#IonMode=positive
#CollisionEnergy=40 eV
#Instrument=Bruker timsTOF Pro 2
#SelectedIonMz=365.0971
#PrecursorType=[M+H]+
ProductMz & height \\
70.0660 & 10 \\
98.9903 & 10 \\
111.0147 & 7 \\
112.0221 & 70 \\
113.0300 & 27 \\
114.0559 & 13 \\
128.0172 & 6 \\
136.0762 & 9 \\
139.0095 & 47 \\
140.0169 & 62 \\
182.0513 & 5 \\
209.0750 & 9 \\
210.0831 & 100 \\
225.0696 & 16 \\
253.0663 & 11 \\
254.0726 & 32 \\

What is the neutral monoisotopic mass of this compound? 364.0893
What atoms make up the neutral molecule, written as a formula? C17H17FN2O4S
Assign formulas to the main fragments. 225.0696 C10H13N2O2S+, 182.0513 C8H10N2OS+, 140.0169 C6H6NOS+, 114.0559 C5H8NO2+, 112.0221 C5H6NS+, 70.0660 C4H8N+
Functional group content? carboxylic acid; amide; benzene ring; pyrrolidine; thiazole; aryl fluoride
Structure, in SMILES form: Cc1nc(COc2ccc(F)cc2)sc1C(=O)N1CCCC1C(=O)O
Which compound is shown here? (2R)-1-{2-[(4-fluorophenoxy)methyl]-4-methyl-1,3-thiazole-5-carbonyl}pyrrolidine-2-carboxylic acid
